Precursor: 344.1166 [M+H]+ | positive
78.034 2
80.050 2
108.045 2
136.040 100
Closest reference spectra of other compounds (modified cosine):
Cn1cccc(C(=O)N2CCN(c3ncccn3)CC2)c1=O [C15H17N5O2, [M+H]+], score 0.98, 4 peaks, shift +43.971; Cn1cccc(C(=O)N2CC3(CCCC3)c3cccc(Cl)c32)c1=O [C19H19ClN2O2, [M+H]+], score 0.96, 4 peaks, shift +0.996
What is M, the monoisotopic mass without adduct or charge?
343.1088
Possible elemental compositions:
C11H17F4N5OS (+1.0 ppm), C18H18ClN3O2 (+1.7 ppm), C13H24ClFNO4P (-6.5 ppm); 66 CHNOPSFCl formulas within 10 ppm
Formula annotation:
C18H18ClN3O2
Assigned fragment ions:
136.040 C7H6NO2+
Give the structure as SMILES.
n1(C)cccc(C(=O)N2CCN(C3CC3)c3ccc(Cl)cc32)c1=O
MS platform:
Bruker timsTOF Pro 2
Energy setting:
40 eV
Collision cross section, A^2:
177.0
